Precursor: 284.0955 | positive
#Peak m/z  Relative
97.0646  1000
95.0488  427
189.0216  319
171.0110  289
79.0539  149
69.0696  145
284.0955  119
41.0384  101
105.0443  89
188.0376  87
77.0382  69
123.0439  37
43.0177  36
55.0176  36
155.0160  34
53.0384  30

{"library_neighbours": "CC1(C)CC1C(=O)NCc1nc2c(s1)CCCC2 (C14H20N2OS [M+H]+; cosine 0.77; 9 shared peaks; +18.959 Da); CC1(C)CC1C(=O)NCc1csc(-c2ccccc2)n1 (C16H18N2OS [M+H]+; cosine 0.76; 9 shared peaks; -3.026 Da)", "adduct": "[M+H]+", "candidate_formulas": "C13H17NO4S (+1.4 ppm), C16H14ClN3 (+2.1 ppm), C14H13N5S (-3.3 ppm), C6H12ClF2N9 (+3.5 ppm), C15H19Cl2N (-4.3 ppm); 13 CHNOPSFCl formulas within 5 ppm", "formula": "C13H17NO4S", "diagnostic_ions": "77.0382 = phenyl", "groups": "amide, methoxy, sulfonamide, benzene ring", "smiles": "COc1ccccc1S(=O)(=O)NC(=O)C1CC1(C)C", "name": "(1S)-N-(2-methoxybenzenesulfonyl)-2,2-dimethylcyclopropane-1-carboxamide", "instrument": "Orbitrap ID-X", "collision_energy": "NCE 15/20/60 merged"}
